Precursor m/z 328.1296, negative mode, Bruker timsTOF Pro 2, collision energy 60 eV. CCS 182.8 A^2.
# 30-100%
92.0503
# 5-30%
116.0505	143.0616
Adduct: [M-H]-
Formula: C17H19N3O4
Smiles: COC1CN(C(=O)c2ccn(-c3ccccc3)n2)C(C)(C(=O)O)C1
